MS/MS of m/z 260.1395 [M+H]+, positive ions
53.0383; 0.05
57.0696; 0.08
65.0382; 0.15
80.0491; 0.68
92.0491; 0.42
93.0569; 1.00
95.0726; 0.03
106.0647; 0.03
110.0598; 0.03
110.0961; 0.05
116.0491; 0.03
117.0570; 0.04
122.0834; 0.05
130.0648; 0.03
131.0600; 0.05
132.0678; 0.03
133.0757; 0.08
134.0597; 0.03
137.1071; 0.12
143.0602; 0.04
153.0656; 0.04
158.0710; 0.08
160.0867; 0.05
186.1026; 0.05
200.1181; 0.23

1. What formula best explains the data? C14H17N3O2
2. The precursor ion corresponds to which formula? C14H18N3O2+
3. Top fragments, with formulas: 200.1181 C12H14N3+; 158.0710 C9H8N3+; 137.1071 C8H13N2+; 133.0757 C8H9N2+; 93.0569 C6H7N+; 92.0491 C6H6N+; 80.0491 C5H6N+; 57.0696 C4H9+
4. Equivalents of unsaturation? 8
5. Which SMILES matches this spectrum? c1ncccc1Cn1nc(C(=O)O)cc1C(C)(C)C
6. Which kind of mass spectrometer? Orbitrap ID-X
7. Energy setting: NCE 60%
